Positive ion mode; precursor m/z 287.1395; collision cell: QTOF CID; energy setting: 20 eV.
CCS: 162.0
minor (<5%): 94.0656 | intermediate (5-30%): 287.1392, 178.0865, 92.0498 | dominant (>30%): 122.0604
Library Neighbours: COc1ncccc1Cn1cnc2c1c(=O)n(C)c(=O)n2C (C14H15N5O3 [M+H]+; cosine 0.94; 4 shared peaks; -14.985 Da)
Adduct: [M+H]+
Neutral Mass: 286.1317
Formula: C16H18N2O3
Fragments: 178.0865 C10H12NO2+; 122.0604 C7H8NO+; 92.0498 C6H6N+
Smiles: COc1ncccc1CN1CC(CO)Oc2ccccc21
